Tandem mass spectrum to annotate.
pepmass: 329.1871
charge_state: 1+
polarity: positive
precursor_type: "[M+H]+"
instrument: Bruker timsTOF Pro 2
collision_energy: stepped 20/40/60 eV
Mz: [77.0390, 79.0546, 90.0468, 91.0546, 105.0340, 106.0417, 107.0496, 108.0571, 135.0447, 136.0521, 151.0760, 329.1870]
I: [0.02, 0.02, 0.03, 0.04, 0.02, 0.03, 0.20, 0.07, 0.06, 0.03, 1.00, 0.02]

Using [M+H]+, the arithmetic 329.1871 - 1.0073 gives 328.1798 Da for M.
Formula: C19H24N2O3, +3.4 ppm, RDBE 9 (one of 37 candidates at 10 ppm).
Top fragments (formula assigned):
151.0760 C9H11O2+, loss of C10H14N2O
135.0447 C8H7O2+, loss of C11H18N2O
108.0571 C7H8O+, loss of C12H17N2O2
107.0496 C7H7O+, loss of C12H18N2O2; hydroxybenzyl
106.0417 C7H6O+, loss of C12H19N2O2
91.0546 C7H7+, loss of C12H18N2O3; benzyl/tropylium
Verdict: COc1ccc(CN(C)C(=O)NCCc2ccccc2)cc1OC (formula C19H24N2O3).
